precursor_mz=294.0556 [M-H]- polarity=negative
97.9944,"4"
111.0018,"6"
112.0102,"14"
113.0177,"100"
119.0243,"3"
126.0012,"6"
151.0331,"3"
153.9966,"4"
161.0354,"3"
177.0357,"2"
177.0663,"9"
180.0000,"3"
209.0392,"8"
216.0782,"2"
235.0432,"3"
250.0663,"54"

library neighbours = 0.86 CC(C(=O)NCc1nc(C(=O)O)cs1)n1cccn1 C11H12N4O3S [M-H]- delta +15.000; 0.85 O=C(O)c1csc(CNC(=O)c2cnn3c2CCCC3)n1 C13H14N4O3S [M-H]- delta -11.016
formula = C12H13N3O4S
fragments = 250.0663 C11H12N3O2S-; 126.0012 C5H4NOS-; 113.0177 C4H5N2S-; 112.0102 C4H4N2S-; 111.0018 C4H3N2S-
smiles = CCc1noc(C)c1C(=O)NCc1nc(C(=O)O)cs1
instrument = Bruker timsTOF Pro 2
collision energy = stepped 20/40/60 eV
ccs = 169.5
